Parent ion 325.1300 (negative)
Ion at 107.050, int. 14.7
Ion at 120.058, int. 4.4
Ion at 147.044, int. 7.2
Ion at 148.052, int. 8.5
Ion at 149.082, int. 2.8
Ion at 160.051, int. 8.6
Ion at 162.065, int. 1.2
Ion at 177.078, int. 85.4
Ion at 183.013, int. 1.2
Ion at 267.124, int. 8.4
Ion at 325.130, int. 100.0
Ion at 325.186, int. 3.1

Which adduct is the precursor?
[M-H]-
Assigned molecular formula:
C17H18N4O3
From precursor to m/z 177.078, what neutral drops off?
C9H8O2
SMILES:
Cc1ccc(OCC(=O)NCCc2nnc(-c3ccco3)[nH]2)cc1
MS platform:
Bruker timsTOF Pro 2
Energy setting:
20/40/60 eV combined
CCS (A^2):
187.5
